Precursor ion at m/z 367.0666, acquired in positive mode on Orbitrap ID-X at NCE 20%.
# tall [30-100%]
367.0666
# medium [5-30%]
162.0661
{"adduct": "[M+H]+", "formula": "C15H12F2N4O3S", "fragments": "162.0661 C8H8N3O+", "smiles": "O=c1c2c(nc3cc[nH]n13)CCN(S(=O)(=O)c1cc(F)cc(F)c1)C2"}
